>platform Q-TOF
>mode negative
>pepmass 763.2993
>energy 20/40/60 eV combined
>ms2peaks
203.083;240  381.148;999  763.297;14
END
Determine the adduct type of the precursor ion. [2M-H]-. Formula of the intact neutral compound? C21H22N2O5. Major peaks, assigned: 203.083 C11H11N2O2-. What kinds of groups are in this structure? carboxylic acid; amide; methoxy; benzene ring. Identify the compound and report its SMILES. COc1ccc(C(CC(=O)O)NC(=O)c2ccc3c(c2)CCN3C(C)=O)cc1.
